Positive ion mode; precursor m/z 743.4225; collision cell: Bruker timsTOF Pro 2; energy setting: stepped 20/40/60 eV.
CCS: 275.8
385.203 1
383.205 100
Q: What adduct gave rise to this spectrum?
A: [2M+Na]+
Q: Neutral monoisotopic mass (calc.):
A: 360.2161
Q: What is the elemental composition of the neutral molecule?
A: C19H28N4O3
